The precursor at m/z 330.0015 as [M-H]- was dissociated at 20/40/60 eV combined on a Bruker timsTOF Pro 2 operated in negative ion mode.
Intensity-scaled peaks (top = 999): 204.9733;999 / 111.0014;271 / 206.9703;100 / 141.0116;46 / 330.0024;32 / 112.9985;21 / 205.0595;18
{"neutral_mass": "331.0081", "precursor_ion": "C13H10ClFNO4S-", "fragments": "204.9733 C7H6ClO3S-; 141.0116 C7H6ClO-", "formula": "C13H11ClFNO4S", "rdbe": "8", "groups": "phenol, methoxy, aniline nitrogen, sulfonamide, benzene ring, aryl fluoride, aryl chloride", "smiles": "COc1ccc(S(=O)(=O)Nc2c(O)cccc2F)cc1Cl", "name": "3-chloro-N-(2-fluoro-6-hydroxyphenyl)-4-methoxybenzene-1-sulfonamide"}
